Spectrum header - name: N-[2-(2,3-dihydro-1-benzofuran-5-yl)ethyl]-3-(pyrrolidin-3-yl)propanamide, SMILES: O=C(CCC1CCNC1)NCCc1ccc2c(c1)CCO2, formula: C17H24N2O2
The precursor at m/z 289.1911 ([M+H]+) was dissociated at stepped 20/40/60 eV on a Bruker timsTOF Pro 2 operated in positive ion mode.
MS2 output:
|Ion m/z|height [%]|
|:-:|:-:|
|82.065|95|
|91.054|13|
|119.086|7|
|126.092|86|
|128.062|6|
|147.081|66|
|164.108|10|
|289.192|100|
